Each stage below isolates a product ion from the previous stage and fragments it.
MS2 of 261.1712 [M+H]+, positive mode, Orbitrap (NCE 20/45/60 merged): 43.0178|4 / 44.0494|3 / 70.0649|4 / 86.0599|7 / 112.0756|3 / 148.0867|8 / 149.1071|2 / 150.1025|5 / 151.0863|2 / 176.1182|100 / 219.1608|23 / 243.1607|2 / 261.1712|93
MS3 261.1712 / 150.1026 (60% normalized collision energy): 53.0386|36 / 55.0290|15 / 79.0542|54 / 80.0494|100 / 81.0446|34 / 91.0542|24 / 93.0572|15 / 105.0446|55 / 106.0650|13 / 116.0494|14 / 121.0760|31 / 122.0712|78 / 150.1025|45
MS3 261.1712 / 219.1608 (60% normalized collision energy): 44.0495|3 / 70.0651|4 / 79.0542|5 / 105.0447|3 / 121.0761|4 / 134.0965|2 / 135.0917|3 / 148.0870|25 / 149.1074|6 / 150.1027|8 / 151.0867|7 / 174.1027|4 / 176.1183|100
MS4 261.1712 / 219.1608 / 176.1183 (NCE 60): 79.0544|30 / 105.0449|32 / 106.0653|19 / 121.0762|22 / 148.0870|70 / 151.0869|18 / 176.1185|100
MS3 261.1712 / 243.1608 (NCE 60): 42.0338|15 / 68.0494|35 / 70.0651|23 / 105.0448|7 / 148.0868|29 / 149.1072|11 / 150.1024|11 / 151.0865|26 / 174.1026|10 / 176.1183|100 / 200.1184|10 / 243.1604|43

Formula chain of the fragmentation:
C14H21N4O+, minus C6H9NO gives C8H12N3+
C14H21N4O+, minus C2H2O gives C12H19N4+, minus C2H5N gives C10H14N3+
C14H21N4O+, minus H2O gives C14H19N4+
FORMULA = C14H20N4O
SMILES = O=C(C)N1CCN(c2ncc3c(n2)CCCC3)CC1
